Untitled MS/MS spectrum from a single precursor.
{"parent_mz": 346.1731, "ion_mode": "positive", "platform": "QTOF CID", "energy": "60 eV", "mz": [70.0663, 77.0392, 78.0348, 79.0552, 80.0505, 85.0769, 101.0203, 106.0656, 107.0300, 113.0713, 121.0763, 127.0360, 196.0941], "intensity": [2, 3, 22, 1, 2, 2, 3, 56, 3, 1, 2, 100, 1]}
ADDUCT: [M+H]+
NEUTRAL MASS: 345.1653
PRECURSOR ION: C19H22F2N3O+
FRAGMENTS: 127.0360 C7H5F2+, 106.0656 C7H8N+
FORMULA: C19H21F2N3O
RDBE: 10
GROUPS: lactam; secondary amine; benzene ring; pyridine; aryl fluoride
SMILES: CC(NC1CCCN(Cc2ccc(F)cc2F)C1=O)c1ccccn1
NAME: 1-[(2,4-difluorophenyl)methyl]-3-{[1-(pyridin-2-yl)ethyl]amino}piperidin-2-one
